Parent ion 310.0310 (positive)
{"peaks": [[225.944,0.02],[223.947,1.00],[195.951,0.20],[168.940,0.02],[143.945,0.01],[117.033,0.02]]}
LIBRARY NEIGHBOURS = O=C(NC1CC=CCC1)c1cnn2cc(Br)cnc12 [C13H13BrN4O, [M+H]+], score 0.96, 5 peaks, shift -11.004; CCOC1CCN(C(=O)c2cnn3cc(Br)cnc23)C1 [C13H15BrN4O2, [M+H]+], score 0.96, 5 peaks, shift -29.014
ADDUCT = [M+H]+
FORMULA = C11H12BrN5O
FRAGMENTS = 223.947 C7H3BrN3O+; 195.951 C6H3BrN3+
NAME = 1-{6-bromopyrazolo[1,5-a]pyrimidine-3-carbonyl}piperazine
SMILES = O=C(c1cnn2cc(Br)cnc12)N1CCNCC1
INSTRUMENT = Bruker timsTOF Pro 2
COLLISION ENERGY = 40 eV
CCS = 156.7
